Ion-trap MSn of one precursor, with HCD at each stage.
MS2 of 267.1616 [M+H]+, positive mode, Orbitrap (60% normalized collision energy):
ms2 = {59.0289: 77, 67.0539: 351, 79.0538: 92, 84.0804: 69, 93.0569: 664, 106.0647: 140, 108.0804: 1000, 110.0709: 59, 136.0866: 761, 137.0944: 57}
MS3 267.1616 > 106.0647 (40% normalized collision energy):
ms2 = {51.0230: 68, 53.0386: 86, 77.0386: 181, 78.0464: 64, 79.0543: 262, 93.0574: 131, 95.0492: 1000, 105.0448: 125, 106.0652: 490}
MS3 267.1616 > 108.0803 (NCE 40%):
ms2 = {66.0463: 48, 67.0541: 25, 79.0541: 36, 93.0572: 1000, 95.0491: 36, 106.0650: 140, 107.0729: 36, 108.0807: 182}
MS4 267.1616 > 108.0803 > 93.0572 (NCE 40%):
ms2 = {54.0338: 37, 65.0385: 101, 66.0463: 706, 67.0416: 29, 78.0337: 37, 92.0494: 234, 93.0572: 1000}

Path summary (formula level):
C13H20FN4O+ -(C6H12FN3O)-> C7H8N+
C13H20FN4O+ -(C6H10FN3O)-> C7H10N+ -(CH3)-> C6H7N+
1. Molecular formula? C13H19FN4O
2. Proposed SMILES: C(F)C1CCCN1C(=O)C1CCc2nnn(C)c2C1
